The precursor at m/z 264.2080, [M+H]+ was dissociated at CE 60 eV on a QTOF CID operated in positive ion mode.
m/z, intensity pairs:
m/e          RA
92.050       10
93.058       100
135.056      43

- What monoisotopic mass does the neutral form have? 263.1998
- Annotate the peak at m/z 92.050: C6H6N+
- What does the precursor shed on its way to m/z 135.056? C8H19N
- Composition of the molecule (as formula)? C15H25N3O
- Double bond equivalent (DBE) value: 5
- Contained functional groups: urea; pyridine
- Give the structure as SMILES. N(Cc1cccnc1)C(=O)N(CC(C)C)CC(C)C
